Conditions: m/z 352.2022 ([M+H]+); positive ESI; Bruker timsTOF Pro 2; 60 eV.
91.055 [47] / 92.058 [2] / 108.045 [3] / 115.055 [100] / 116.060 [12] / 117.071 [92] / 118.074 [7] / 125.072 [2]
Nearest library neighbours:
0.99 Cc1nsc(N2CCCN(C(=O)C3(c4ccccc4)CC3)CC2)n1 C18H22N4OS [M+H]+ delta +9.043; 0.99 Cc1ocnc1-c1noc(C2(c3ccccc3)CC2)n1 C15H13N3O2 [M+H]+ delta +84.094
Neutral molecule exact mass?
351.1947
Elemental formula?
C21H25N3O2
Which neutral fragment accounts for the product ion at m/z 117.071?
C12H17N3O2
Propose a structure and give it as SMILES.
CC(=O)NCc1cc(OC2CCN(CC=Cc3ccccc3)C2)ccn1
Compound:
N-[(4-{[1-(3-phenylprop-2-en-1-yl)pyrrolidin-3-yl]oxy}pyridin-2-yl)methyl]acetamide
